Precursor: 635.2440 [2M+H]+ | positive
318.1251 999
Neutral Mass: 317.1176
Formula: C16H16FN3O3
Precursor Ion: C32H33F2N6O6+
Instrument: Bruker timsTOF Pro 2
Collision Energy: 20 eV
Ccs: 264.5
